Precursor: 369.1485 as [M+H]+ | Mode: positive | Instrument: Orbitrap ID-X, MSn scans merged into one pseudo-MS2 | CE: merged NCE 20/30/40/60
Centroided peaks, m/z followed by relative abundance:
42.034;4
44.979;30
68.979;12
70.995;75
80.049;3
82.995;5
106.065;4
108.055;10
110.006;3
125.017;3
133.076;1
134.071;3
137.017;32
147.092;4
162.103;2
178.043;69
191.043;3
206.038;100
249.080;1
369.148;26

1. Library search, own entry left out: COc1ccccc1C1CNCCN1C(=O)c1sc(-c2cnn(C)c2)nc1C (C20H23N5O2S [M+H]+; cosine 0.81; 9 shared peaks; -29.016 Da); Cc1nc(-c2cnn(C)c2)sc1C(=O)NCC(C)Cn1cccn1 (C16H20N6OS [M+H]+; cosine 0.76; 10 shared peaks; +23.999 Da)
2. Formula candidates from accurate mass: C17H30ClFOS2 (+0.4 ppm), C18H20N6OS (-1.9 ppm), C18H26ClN2O2P (-2.2 ppm), C15H29O6PS (-2.8 ppm), C10H18F6N6O2 (+4.6 ppm); 46 CHNOPSFCl formulas within 5 ppm
3. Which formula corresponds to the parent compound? C18H20N6OS
4. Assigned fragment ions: 206.038 C9H8N3OS+, 178.043 C8H8N3S+, 137.017 C6H5N2S+
5. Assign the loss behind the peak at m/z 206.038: C9H13N3
6. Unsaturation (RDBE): 12
7. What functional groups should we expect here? amide, secondary amine, pyridine, piperazine, pyrazole, thiazole
8. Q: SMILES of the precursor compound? c1ccncc1C1CNCCN1C(=O)c1sc(-c2cnn(C)c2)nc1C
9. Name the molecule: 1-[4-methyl-2-(1-methyl-1H-pyrazol-4-yl)-1,3-thiazole-5-carbonyl]-2-(pyridin-3-yl)piperazine
